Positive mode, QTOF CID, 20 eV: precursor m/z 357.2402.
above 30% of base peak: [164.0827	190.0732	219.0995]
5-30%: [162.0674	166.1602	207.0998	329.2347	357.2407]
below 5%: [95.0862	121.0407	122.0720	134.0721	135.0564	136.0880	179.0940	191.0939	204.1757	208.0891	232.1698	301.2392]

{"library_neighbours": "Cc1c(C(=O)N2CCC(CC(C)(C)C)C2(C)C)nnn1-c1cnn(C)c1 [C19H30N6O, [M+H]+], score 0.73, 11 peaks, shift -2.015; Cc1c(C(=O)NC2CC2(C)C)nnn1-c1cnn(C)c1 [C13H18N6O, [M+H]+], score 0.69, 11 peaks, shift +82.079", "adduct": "[M+H]+", "formula": "C19H28N6O", "fragments": "219.0995 C9H11N6O+; 207.0998 C8H11N6O+; 190.0732 C8H8N5O+; 166.1602 C11H20N+; 164.0827 C8H10N3O+", "smiles": "Cc1c(C(=O)N2CC3(CCCCC3)C2C(C)C)nnn1-c1ccn(C)n1"}
